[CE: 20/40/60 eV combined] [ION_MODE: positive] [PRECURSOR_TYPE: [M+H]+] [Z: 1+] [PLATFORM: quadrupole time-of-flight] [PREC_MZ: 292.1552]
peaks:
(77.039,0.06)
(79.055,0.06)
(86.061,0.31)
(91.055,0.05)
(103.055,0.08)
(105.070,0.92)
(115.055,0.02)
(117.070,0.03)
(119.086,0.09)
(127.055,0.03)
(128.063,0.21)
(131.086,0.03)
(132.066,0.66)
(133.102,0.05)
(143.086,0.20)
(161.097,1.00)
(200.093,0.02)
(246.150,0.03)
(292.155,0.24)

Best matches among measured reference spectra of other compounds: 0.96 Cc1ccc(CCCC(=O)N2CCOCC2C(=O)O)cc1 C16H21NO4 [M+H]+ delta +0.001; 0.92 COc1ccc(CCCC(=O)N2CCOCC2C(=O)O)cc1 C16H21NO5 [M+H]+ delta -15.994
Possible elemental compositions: C13H22FNO5 (-1.0 ppm), C16H21NO4 (+3.0 ppm), C10H22N5O3P (+6.5 ppm), C9H18FN7O3 (+8.3 ppm); 18 CHNOPSFCl formulas within 10 ppm
Elemental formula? C16H21NO4
What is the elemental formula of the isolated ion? C16H22NO4+
What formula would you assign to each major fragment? 161.097 C11H13O+; 132.066 C5H10NO3+; 105.070 C8H9+
Write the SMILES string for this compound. Cc1ccc(CCCC(=O)N2CCOC(C(=O)O)C2)cc1
